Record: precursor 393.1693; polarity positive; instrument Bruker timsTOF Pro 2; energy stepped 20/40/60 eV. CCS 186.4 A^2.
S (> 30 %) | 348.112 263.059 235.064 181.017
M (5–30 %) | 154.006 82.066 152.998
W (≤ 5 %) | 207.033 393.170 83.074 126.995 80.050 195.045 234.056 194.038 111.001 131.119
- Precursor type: [M+H]+
- Provide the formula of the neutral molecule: C19H25ClN4O3
- Structural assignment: C(C)N(CC(=O)N(C)C)C(=O)C1CCN(c2noc3ccc(Cl)cc23)CC1
